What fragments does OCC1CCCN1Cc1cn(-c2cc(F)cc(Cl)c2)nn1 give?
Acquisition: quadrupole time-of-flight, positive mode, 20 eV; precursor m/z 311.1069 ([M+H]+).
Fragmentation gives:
(84.0817;7)
(102.0920;6)
(110.0973;5)
(112.0766;8)
(114.0919;84)
(126.0921;10)
(138.0921;13)
(139.0993;7)
(182.0175;31)
(184.0328;5)
(210.0483;3)
(228.0592;4)
(253.0906;5)
(265.0905;4)
(283.1020;44)
(311.1078;100)
CCS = 175.7
